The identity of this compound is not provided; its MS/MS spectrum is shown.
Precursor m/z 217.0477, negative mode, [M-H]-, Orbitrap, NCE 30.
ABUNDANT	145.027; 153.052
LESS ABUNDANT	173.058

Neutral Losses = CO2 (carbon dioxide) to 173.058
Formula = C10H9F3O2
Smiles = CC(C(=O)O)c1ccc(C(F)(F)F)cc1
